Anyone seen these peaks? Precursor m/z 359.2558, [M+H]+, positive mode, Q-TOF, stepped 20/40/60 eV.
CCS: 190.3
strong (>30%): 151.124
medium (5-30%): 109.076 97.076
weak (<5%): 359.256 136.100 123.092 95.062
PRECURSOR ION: C19H31N6O+
FORMULA: C19H30N6O
GROUPS: lactam, secondary amine, imidazole, pyrazole
SMILES: CN1C(=O)CC(CNCc2cn(C)nc2C(C)(C)C)C1c1nccn1C
